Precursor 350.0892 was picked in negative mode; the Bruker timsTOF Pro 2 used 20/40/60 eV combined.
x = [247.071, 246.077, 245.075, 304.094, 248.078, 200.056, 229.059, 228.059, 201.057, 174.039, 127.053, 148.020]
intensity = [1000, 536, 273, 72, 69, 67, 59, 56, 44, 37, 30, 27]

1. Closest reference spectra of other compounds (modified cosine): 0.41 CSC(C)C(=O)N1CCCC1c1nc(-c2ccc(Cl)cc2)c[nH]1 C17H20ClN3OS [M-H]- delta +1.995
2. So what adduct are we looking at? [M-H]-
3. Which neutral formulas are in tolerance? C14H17ClF3N3O2 (+1.0 ppm), C11H19Cl2N7O2 (-3.6 ppm), C14H23Cl2N3OS (+7.4 ppm); 92 CHNOPSFCl formulas within 10 ppm
4. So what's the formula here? C14H17ClF3N3O2
5. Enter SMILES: CC(=O)N1CC(NC(=O)c2cc(Cl)cn2C)CCC1C(F)(F)F
